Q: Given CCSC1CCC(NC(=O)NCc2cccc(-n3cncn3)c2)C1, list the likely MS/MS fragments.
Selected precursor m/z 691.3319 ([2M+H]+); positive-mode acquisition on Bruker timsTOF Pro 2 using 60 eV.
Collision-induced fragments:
      Mass  abundance
=====================
   158.072        100
   146.102         36
   175.099         32
   129.074         28
   201.080         17
   218.103          5
    84.083          5
   172.079          5
    65.039          3
